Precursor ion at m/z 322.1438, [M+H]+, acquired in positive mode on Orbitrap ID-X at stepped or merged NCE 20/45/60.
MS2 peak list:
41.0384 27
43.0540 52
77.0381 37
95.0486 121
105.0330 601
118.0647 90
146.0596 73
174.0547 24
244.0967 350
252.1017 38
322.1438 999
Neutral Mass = 321.1365
Precursor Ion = C20H20NO3+
Fragments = 244.0967 C14H14NO3+; 146.0596 C9H8NO+; 118.0647 C8H8N+; 105.0330 C7H5O+; 43.0540 C3H7+
Neutral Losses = C6H6 (benzene) to 244.0967
Diagnostic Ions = 105.0330 = benzoyl; 77.0381 = phenyl
Formula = C20H19NO3
Rdbe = 12
Class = Organic oxygen compounds / Organooxygen compounds
Groups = amide; ketone; benzene ring; furan
Smiles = c1ccc(C(=O)c2oc3cc(NC(=O)C(C)C)ccc3c2C)cc1
